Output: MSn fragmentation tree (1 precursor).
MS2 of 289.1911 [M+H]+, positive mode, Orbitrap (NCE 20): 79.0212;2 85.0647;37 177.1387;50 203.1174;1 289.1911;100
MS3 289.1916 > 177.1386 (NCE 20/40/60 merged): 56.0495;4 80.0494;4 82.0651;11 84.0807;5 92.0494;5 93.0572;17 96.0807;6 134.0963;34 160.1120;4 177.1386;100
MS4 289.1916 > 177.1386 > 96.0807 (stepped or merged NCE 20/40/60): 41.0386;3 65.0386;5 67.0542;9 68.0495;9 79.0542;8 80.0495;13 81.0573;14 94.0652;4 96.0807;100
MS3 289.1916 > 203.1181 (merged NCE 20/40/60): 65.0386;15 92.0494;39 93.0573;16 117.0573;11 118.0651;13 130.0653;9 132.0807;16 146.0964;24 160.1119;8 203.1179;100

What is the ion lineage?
C17H25N2O2+ -(C6H8O2)-> C11H17N2+ -(C5H7N)-> C6H10N+
C17H25N2O2+ -(C5H10O)-> C12H15N2O+
Q: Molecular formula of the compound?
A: C17H24N2O2
Q: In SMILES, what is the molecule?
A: O=C(C1CCCCO1)N1CCC(Cc2cccnc2)CC1
